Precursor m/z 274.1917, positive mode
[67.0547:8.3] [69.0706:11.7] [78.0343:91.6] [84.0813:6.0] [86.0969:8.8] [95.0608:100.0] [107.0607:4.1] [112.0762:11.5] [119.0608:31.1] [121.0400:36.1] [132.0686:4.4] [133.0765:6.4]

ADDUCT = [M+H]+
FORMULA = C16H23N3O
FRAGMENTS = 119.0608 C7H7N2+; 112.0762 C6H10NO+; 95.0608 C5H7N2+; 78.0343 C5H4N+; 69.0706 C5H9+
DIAGNOSTIC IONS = 84.0813 = tetrahydropyridinium (piperidine type)
SMILES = O=C(C1CCC(Nc2ccccn2)C1)N1CCCCC1
INSTRUMENT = Bruker timsTOF Pro 2
COLLISION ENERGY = 60 eV
CCS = 165.7
